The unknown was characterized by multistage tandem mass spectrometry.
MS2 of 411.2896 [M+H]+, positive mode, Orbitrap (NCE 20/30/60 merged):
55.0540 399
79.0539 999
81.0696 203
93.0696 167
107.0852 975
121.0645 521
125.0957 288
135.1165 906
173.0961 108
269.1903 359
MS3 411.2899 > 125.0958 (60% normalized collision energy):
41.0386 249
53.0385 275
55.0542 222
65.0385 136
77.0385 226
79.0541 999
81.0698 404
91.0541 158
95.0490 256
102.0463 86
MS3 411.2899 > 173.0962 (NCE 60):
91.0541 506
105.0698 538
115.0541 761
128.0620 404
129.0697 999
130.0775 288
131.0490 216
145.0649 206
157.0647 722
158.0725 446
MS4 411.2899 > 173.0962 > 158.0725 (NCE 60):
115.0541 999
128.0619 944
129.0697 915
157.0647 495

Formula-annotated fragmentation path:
C27H39O3+ -(C19H26O2)-> C8H13O+
C27H39O3+ -(C15H26O2)-> C12H13O+ -(CH3)-> C11H10O+
- Composition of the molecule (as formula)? C27H38O3
- What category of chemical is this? Lipids and lipid-like molecules > Steroids and steroid derivatives > Steroid esters
- Annotated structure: CC12C=CC(=O)C=C1CCC1C2CCC2(C)C(OC(=O)CCC3CCCC3)CCC12
- Substance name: Boldenone Cypionate
